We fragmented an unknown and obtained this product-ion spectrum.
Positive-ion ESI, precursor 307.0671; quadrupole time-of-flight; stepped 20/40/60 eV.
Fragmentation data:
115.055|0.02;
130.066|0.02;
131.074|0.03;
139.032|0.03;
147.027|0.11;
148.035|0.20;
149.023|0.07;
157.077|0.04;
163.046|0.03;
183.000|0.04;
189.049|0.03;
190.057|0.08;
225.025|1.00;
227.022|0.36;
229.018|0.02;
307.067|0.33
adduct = [M+H]+
formula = C15H15ClN2OS
groups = amide, benzene ring, thiazole, aryl chloride
smiles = Cc1sc(NC(=O)C2CCC2)nc1-c1ccc(Cl)cc1
